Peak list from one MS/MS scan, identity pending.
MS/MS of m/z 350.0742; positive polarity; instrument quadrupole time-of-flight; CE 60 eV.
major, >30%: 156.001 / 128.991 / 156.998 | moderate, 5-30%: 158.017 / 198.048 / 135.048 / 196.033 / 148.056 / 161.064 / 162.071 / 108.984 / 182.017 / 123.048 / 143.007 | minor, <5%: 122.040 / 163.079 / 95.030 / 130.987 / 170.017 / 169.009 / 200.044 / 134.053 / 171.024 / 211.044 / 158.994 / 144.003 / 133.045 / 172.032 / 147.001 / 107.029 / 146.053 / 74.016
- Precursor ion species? [M+H]+
- Assigned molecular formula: C13H17ClFN3O3S
- Structure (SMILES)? CNS(=O)(=O)CC(=O)NC1CCN(c2ccc(F)c(Cl)c2)C1
